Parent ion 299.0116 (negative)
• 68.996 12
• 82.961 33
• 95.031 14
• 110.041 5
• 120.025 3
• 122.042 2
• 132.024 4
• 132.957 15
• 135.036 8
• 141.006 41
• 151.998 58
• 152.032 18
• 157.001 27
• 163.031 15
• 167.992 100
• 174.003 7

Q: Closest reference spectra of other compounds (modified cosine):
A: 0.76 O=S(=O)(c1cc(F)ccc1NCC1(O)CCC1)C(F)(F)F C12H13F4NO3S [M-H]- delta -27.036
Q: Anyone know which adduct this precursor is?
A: [M-H]-
Q: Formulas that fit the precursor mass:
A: C9H8F4N2O3S (-1.0 ppm), C12H10F2N2OS2 (-4.6 ppm), C14H6ClFN4O (-8.5 ppm); 70 CHNOPSFCl formulas within 10 ppm
Q: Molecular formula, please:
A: C9H8F4N2O3S
Q: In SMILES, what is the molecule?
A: FC(F)(F)S(=O)(=O)c1cc(F)ccc1NCC(N)=O
Q: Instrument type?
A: Bruker timsTOF Pro 2
Q: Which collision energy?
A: 40 eV
Q: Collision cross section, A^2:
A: 148.3
